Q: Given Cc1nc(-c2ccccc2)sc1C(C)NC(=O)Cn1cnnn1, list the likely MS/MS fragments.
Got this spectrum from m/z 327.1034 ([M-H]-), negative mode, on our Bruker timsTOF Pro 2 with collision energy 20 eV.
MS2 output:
+++ [above 30% of base peak] at m/z 98.0361 299.0974.
++ [5-30%] at m/z 124.0521 176.0533 [C10H10NS-] 136.0230 174.0381 [C10H8NS-] 327.1028 [C15H15N6OS-].
+ [below 5%] at m/z 162.0676 70.9962 80.0247 265.1087.
Ion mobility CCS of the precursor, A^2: 182.8
